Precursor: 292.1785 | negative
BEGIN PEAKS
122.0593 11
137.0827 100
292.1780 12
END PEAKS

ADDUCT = [M-H]-
CANDIDATE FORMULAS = C11H24FN5O3 (-1.8 ppm), C14H23N5O2 (+2.1 ppm), C12H28N3O3P (-3.6 ppm); 8 CHNOPSFCl formulas within 10 ppm
FORMULA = C14H23N5O2
FRAGMENTS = 137.0827 C6H9N4-; 122.0593 C7H8NO-
SMILES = COCC1(CNC(=O)Nc2cnc(N(C)C)nc2)CCC1
INSTRUMENT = Bruker timsTOF Pro 2
COLLISION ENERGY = 20 eV
CCS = 180.7
